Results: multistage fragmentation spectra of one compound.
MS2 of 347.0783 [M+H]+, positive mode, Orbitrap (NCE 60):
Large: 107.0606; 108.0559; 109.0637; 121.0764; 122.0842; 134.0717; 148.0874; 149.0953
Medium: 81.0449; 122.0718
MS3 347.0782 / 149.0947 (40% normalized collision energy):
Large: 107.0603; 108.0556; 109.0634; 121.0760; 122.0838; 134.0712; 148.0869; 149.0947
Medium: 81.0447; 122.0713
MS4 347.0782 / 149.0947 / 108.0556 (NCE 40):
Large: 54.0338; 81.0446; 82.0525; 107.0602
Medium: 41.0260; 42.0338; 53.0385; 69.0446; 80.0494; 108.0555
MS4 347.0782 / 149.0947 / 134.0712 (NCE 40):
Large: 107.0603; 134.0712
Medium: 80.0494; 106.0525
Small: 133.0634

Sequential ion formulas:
C13H14F3N4O2S+, minus C5H3F3NO2S gives C8H11N3+, minus C3H5 gives C5H6N3+
C13H14F3N4O2S+, minus C5H3F3NO2S gives C8H11N3+, minus CH3 gives C7H8N3+
{"formula": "C13H13F3N4O2S", "smiles": "O=S(=O)(Nc1cnc(CC2CC2)nc1)c1c[nH]c(C(F)(F)F)c1"}
